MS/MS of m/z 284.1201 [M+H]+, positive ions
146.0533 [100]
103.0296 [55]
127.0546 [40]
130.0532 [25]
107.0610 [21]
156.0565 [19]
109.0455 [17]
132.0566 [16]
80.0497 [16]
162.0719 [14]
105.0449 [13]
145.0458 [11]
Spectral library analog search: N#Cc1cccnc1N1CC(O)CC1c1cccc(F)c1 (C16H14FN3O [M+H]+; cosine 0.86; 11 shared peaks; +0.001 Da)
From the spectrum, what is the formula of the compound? C16H14FN3O
Elemental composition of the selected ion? C16H15FN3O+
Suggested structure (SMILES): N#Cc1cccnc1N1CC(O)CC1c1ccc(F)cc1
What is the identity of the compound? 2-[2-(4-fluorophenyl)-4-hydroxypyrrolidin-1-yl]pyridine-3-carbonitrile
MS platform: Bruker timsTOF Pro 2
Which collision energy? 60 eV
CCS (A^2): 163.4
